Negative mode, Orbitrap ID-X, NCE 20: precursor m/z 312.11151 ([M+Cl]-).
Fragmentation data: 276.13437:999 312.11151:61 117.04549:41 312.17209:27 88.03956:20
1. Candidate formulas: C12H21F2N3S (-1.1 ppm), C9H20ClN7O (+1.2 ppm), C8H20N7O2P (+1.8 ppm), C14H19N3O3 (-1.9 ppm), C14H22ClF2N (+4.4 ppm); 6 CHNOPSFCl formulas within 5 ppm
2. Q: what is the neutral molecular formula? C14H19N3O3
3. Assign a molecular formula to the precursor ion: C14H19ClN3O3-
4. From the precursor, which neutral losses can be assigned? ClH (hydrogen chloride) to 276.13437
5. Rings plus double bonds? 7
6. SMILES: CC(O)C(=O)NC(C)(CO)Cn1cnc2ccccc21
